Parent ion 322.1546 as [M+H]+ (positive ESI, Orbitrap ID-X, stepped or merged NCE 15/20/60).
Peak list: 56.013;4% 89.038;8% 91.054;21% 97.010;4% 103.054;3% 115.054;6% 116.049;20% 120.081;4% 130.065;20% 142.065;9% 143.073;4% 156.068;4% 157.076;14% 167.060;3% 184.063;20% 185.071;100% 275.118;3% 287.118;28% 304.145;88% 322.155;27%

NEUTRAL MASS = 321.1477
NEUTRAL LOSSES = H2O (water) to 304.145
FORMULA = C19H19N3O2
GROUPS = alcohol; secondary amine; benzene ring; pyrimidine
SMILES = OC(CNCc1cccc(Oc2ncccn2)c1)c1ccccc1
